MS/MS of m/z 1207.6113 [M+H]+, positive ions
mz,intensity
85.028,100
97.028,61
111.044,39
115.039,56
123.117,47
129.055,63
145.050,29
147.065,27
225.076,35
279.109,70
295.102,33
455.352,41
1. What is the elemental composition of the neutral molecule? C58H94O26
2. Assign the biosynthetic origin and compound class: Terpenoids / Triterpenoids / Oleanane triterpenoids
3. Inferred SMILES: CC(C)=CC1CC(C)(O)C2C3CCC4C5(C)CCC(OC6OCC(O)C(OC7OC(COC8OC(CO)C(O)C(O)C8O)C(O)C(O)C7OC7OCC(O)C(O)C7O)C6OC6OC(C)C(O)C(O)C6O)C(C)(C)C5CCC4(C)C34COC2(C4)O1
4. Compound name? Jujuboside A
5. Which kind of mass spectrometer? Orbitrap ID-X
6. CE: NCE 20%
